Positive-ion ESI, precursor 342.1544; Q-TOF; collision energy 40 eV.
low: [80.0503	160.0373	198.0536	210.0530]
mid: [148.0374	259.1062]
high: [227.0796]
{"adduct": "[M+H]+", "neutral_mass": "341.1463", "precursor_ion": "C15H19F3N5O+", "fragments": "259.1062 C12H14F3N2O+; 227.0796 C11H10F3N2+; 198.0536 C10H7F3N+; 160.0373 C7H5F3N+; 148.0374 C6H5F3N+", "formula": "C15H18F3N5O", "rdbe": "8", "groups": "methoxy, tertiary amine, pyridine, pyrrolidine, trifluoromethyl", "smiles": "COC1CC(c2nncn2C)N(Cc2ccc(C(F)(F)F)cn2)C1"}
